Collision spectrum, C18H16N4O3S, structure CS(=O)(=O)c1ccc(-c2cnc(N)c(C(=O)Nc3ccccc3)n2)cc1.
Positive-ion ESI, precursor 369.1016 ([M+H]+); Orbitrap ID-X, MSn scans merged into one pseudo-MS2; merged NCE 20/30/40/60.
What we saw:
msms = {
    67.029: 8,
    79.021: 8,
    90.046: 15,
    107.049: 10,
    115.042: 17,
    116.049: 9,
    117.057: 23,
    132.044: 57,
    142.053: 33,
    159.079: 14,
    168.056: 10,
    169.064: 100,
    170.071: 19,
    187.074: 66,
    196.043: 9,
    221.038: 16,
    248.049: 86,
    266.060: 75,
    294.055: 20,
    369.103: 10
}
